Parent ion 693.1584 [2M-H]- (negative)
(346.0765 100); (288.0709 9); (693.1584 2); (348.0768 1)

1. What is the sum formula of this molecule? C17H17NO5S
2. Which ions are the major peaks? 346.0765 C17H16NO5S-, 288.0709 C15H14NO3S-
3. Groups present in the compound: carboxylic acid; aniline nitrogen; sulfonamide; benzene ring
4. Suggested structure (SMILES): Cc1cccc2c1CCN2S(=O)(=O)c1ccc(OCC(=O)O)cc1
5. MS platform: Bruker timsTOF Pro 2
6. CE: 20 eV
7. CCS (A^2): 238.8
